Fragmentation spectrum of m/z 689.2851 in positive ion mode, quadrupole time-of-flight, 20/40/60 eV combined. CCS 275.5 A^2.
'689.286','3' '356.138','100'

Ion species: [2M+Na]+. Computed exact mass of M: 333.1477. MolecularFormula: C20H19N3O2. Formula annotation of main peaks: 356.138 C20H19N3NaO2+.
